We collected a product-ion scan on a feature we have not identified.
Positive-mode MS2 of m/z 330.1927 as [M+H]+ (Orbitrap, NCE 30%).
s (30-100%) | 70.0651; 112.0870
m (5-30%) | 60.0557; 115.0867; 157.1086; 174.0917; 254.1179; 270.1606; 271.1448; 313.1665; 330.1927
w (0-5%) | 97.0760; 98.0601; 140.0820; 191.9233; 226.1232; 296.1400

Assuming [M+H]+, subtracting the adduct gives 330.1927 - 1.0073 = 329.1854 Da for the neutral.
We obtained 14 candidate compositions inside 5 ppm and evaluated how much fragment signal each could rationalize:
C17H23N5O2 +0.8 ppm, 98%
C14H24FN5O3 -2.7 ppm, 79%
C15H28N3O3P -4.3 ppm, 74%
Of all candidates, C17H23N5O2 explains the product ions best (+0.8 ppm, RDBE 9).
Given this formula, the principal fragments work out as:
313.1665 C17H21N4O2+, loss of ammonia (H3N)
174.0917 C11H12NO+, loss of C6H12N4O
112.0870 C5H10N3+, loss of C12H14N2O2
70.0651 C4H8N+, loss of C13H16N4O2
60.0557 CH6N3+, loss of C16H18N2O2
Substructure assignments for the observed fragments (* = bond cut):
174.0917 *Nc1cc(OC)c2ccccc2c1
70.0651 *CCCC(*)N
60.0557 *N=C(N)N
Conclusion: H-Arg-4MbetaNA, C17H23N5O2, C(CCN=C(N)N)C(N)C(=O)Nc1cc(OC)c2ccccc2c1.
